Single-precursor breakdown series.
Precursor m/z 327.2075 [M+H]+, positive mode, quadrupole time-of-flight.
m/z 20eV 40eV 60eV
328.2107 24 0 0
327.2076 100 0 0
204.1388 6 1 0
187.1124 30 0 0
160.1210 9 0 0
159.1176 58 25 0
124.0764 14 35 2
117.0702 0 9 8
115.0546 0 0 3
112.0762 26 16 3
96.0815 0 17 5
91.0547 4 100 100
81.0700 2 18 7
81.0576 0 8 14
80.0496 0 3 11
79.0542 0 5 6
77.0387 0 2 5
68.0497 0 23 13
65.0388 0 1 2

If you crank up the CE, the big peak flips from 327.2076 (C20H27N2O2+) to 91.0547 (C7H7+).
1. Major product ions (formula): 187.1124 C13H15O+; 159.1176 C12H15+; 124.0764 C7H10NO+; 112.0762 C6H10NO+; 96.0815 C6H10N+; 91.0547 C7H7+; 81.0700 C6H9+; 81.0576 C5H7N+
2. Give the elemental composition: C20H26N2O2
3. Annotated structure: CCc1onc(C)c1CNC(=O)C1CCCCC1c1ccccc1
4. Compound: rac-(1R,2S)-N-[(5-ethyl-3-methyl-1,2-oxazol-4-yl)methyl]-2-phenylcyclohexane-1-carboxamide
